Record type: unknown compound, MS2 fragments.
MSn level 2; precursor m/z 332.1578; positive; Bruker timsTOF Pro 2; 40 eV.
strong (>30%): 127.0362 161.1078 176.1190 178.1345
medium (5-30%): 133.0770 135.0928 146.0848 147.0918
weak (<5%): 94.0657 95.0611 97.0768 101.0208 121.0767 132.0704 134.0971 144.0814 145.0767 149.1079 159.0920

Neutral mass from [M+H]+: 332.1578 - 1.0073 = 331.1505 Da.
Note: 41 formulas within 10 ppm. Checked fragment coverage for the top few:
C15H20F3N3O2 -0.7 ppm, 100%
C18H19F2N3O +2.7 ppm, 100%
C10H18FN9O3 -3.4 ppm, 100%
C11H22N7O3P -5.0 ppm, 100%
Explained-intensity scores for C18H19F2N3O and C15H20F3N3O2 are indistinguishable; the molecular formula is C18H19F2N3O (+2.7 ppm, RDBE 10).
Observed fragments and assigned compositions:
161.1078 C10H13N2+, loss of C8H7F2NO
147.0918 C9H11N2+, loss of C9H9F2NO
127.0362 C7H5F2+, loss of C11H15N3O
Suggested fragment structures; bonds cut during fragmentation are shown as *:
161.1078 *CCC(CC*)c1nccc(C)n1
127.0362 *Cc1ccc(F)c(F)c1
Identity: 2-(3,4-difluorophenyl)-1-[4-(4-methylpyrimidin-2-yl)piperidin-1-yl]ethan-1-one, C18H19F2N3O, structure Cc1ccnc(C2CCN(C(=O)Cc3ccc(F)c(F)c3)CC2)n1.
